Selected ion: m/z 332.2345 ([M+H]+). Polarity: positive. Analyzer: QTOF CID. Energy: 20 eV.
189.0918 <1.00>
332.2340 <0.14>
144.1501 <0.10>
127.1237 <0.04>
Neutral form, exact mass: 331.2260. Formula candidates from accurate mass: C16H30FN3O3 (+0.3 ppm), C12H29N9S (+1.7 ppm), C19H29N3O2 (+3.8 ppm), C14H30ClN7 (+6.3 ppm), C16H33N3O2S (-6.4 ppm); 13 CHNOPSFCl formulas within 10 ppm. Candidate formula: C19H29N3O2. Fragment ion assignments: 189.0918 C12H13O2+; 144.1501 C7H18N3+; 127.1237 C7H15N2+. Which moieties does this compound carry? secondary amine, tertiary amine, benzene ring, piperazine, furan. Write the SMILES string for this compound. CCOc1cccc2cc(C(C)NCC3CN(C)CCN3C)oc12. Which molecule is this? [(1,4-dimethylpiperazin-2-yl)methyl][1-(7-ethoxy-1-benzofuran-2-yl)ethyl]amine.
